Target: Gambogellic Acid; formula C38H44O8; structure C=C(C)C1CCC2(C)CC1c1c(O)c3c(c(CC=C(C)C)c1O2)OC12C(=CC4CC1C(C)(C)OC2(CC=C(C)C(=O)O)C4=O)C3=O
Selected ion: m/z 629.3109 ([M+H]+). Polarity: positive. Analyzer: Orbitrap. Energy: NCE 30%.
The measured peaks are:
527.242 100 C33H35O6+
487.175 70 C29H27O7+
545.253 65 C33H37O7+
299.128 46 C18H19O4+
573.248 42 C34H37O8+
255.101 30 C16H15O3+
213.091 28 C14H13O2+
273.149 24 C17H21O3+
229.122 24 C15H17O2+
462.204 18 C28H30O6+
213.055 15 C13H9O3+
509.232 15 C33H33O5+
601.316 14 C37H45O7+
419.222 11 C27H31O4+
447.181 9 C27H27O6+
561.248 9 C33H37O8+
530.266 8 C33H38O6+
211.112 8 C15H15O+
463.210 8 C28H31O6+
310.193 7 C21H26O2+
